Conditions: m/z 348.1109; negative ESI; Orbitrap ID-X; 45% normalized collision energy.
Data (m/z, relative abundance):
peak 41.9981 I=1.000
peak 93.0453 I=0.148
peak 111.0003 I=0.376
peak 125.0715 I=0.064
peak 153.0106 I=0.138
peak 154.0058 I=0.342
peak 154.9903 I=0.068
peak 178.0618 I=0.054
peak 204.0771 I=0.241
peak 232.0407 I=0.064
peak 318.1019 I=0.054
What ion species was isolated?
[M-H]-
Molecular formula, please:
C17H20ClN3O3
Structurally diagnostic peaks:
41.9981 = cyanate
Annotated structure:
c1cc(C(=O)NC2CCOC2c2cnn(CCOC)c2)ccc1Cl
